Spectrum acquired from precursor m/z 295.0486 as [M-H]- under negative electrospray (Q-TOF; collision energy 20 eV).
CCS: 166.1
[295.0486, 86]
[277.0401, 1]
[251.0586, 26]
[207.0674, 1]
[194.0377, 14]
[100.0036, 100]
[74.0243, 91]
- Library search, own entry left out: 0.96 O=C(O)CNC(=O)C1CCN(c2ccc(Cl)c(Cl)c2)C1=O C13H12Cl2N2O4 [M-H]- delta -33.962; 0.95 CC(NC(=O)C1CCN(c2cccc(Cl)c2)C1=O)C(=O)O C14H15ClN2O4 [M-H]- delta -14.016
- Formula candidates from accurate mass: C13H13ClN2O4 (-1.7 ppm), C12H13FN4S2 (-2.3 ppm), C13H19Cl2FS (-3.3 ppm), C7H16F3N2O3PS (-4.2 ppm), C14H16O3S2 (+6.0 ppm); 57 CHNOPSFCl formulas within 10 ppm
- Which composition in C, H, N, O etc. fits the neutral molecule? C13H13ClN2O4
- Identify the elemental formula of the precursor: C13H12ClN2O4-
- Fragment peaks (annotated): 251.0586 C12H12ClN2O2-; 194.0377 C10H9ClNO-; 100.0036 C3H2NO3-; 74.0243 C2H4NO2-
- Which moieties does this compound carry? carboxylic acid; amide; lactam; benzene ring; aryl chloride
- Which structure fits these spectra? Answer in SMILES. C1(=O)C(C(=O)NCC(=O)O)CCN1c1cccc(Cl)c1
